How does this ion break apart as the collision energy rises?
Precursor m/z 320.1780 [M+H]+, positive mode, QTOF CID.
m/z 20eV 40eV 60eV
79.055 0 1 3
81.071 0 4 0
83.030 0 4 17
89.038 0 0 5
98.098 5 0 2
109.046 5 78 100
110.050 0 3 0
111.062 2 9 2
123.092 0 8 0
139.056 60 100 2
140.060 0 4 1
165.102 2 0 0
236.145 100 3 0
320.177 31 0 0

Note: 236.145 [C14H19FNO+] is the top peak at low CE, replaced by 109.046 [C7H6F+] once the energy is high.
Question: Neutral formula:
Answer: C17H22FN3O2
Question: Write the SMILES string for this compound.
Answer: COc1ccc(F)cc1CNC1(c2noc(C)n2)CCCCC1
